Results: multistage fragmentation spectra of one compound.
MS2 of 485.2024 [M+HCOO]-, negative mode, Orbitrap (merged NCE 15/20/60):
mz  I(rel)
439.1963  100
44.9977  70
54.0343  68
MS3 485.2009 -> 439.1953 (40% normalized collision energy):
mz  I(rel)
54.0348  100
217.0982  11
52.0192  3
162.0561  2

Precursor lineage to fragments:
C22H28F3N4O5- -(CH2O2)-> C21H26F3N4O3-
- MolecularFormula: C21H27F3N4O3
- Give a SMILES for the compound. c1c(-c2cc(OC)ccc2OC)nn(C)c1C(=O)NCC1CCN(CC(F)(F)F)CC1
